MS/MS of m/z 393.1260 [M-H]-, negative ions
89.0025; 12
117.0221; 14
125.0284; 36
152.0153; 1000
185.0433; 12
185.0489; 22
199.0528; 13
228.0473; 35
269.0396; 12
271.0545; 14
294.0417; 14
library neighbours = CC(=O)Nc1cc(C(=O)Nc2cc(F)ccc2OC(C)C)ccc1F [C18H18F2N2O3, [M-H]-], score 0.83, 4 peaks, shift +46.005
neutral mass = 394.1329
candidate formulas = C22H19FN2O4 (+1.0 ppm), C17H29Cl2N2O2P (-2.8 ppm), C13H26Cl2F2N4O3 (-4.4 ppm); 156 CHNOPSFCl formulas within 10 ppm
formula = C22H19FN2O4
smiles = O=C(Nc1cc(F)ccc1OCC1CC1)c1cccc(NC(=O)c2ccco2)c1
instrument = Bruker timsTOF Pro 2
collision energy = 60 eV
ccs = 215.6
